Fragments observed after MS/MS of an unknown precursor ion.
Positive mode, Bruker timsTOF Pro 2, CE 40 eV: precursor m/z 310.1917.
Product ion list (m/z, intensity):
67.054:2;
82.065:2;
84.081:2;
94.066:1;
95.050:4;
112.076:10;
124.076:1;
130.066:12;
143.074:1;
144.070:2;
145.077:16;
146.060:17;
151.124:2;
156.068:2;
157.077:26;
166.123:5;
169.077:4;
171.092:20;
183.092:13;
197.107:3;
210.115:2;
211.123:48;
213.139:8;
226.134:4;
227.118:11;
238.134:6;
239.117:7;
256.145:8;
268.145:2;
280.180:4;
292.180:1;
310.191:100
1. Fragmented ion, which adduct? [M+H]+
2. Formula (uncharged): C19H23N3O
3. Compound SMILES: O=C(NCC1CC1)C1CCCN(c2ccnc3ccccc23)C1
